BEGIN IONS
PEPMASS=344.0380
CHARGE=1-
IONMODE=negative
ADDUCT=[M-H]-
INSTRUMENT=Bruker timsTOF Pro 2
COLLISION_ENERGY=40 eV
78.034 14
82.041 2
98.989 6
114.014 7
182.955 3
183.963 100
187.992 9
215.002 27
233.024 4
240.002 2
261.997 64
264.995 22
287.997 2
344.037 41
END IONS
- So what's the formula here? C15H12ClN5OS
- SMILES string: Cn1cnnc1Sc1ccc(NC(=O)c2ccncc2)cc1Cl
